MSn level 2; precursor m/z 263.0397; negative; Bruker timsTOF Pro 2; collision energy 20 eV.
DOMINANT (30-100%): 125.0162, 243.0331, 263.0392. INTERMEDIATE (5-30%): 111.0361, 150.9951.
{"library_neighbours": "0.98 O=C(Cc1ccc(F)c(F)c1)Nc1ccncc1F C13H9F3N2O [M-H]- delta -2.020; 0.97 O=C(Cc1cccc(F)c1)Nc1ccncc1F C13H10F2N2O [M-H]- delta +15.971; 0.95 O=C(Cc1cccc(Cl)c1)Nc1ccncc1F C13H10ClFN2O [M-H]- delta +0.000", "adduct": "[M-H]-", "neutral_mass": "264.0466", "candidate_formulas": "C13H10ClFN2O (+1.5 ppm), C9H11F2N2O3P (-2.1 ppm), C12H10FN2O2P (+2.2 ppm), C11H6F2N4O2 (+4.1 ppm); 37 CHNOPSFCl formulas within 10 ppm", "formula": "C13H10ClFN2O", "smiles": "O=C(Cc1ccc(Cl)cc1)Nc1ccncc1F"}
